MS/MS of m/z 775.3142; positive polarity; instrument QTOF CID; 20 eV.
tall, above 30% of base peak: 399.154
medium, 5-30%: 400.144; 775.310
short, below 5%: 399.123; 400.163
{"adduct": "[2M+Na]+", "formula": "C17H23F3N2O4"}
